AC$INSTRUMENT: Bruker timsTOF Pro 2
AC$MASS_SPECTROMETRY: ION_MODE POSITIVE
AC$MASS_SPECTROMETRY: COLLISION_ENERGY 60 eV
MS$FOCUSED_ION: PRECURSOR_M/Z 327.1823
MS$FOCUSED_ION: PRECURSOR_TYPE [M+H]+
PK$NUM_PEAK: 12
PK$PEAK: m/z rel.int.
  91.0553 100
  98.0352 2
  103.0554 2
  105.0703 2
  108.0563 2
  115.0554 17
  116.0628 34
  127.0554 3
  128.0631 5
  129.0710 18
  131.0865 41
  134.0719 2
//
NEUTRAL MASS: 326.1743
FRAGMENTS: 131.0865 C10H11+; 116.0628 C9H8+; 91.0553 C7H7+
FORMULA: C18H22N4O2
RDBE: 10
GROUPS: amide; benzene ring
SMILES: Cc1ccccc1C1(C(=O)NCC2CCC(c3ncn[nH]3)O2)CC1
